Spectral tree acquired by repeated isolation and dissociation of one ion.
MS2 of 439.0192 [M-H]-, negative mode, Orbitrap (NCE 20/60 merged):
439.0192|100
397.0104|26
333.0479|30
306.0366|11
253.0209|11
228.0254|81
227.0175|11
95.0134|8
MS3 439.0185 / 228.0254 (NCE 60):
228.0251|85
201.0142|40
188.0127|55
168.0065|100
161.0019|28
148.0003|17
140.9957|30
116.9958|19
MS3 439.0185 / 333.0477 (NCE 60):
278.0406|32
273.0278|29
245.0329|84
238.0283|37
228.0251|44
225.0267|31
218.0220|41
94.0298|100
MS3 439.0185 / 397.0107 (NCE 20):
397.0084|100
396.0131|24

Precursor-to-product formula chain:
C16H9F6N2O4S-, minus C2H2O gives C14H7F6N2O3S-
Which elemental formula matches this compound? C16H10F6N2O4S. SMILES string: c1(S(=O)(=O)Nc2cc(C(F)(F)F)cc(C(F)(F)F)c2)ccc2c(c1)NC(=O)CO2. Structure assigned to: N-[3,5-bis(trifluoromethyl)phenyl]-3-oxo-3,4-dihydro-2H-1,4-benzoxazine-6-sulfonamide.
